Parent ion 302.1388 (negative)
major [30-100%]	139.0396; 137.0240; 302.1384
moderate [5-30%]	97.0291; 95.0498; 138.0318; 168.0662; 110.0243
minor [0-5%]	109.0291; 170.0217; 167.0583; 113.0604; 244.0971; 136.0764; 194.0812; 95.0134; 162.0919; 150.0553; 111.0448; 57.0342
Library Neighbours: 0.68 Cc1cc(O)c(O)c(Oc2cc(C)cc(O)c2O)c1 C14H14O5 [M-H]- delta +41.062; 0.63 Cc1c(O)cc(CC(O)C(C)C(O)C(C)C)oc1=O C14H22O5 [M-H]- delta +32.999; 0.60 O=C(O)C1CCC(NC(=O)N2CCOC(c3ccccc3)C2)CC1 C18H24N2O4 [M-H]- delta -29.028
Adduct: [M-H]-
Neutral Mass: 303.1471
Formula: C17H21NO4
Rdbe: 8
Smiles: CC(Cc1ccc(O)cc1)NCC(O)c1cc(O)cc(O)c1
Name: fenoterol
Instrument: Orbitrap ID-X
Collision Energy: NCE 30
